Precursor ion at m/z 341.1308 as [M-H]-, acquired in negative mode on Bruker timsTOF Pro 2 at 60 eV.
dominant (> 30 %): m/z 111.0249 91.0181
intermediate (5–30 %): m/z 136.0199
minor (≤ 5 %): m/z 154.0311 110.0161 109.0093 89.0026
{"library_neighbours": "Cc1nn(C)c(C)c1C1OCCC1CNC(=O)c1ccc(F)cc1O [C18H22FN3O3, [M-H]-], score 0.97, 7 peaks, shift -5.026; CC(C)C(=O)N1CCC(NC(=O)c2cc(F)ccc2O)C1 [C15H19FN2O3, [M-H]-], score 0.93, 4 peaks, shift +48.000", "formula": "C19H19FN2O3", "fragments": "136.0199 C7H3FNO-, 111.0249 C6H4FO-, 109.0093 C6H2FO-, 91.0181 C6H3O-", "smiles": "O=C(NCC1CC(=O)N(Cc2ccccc2)C1)c1ccc(F)cc1O"}
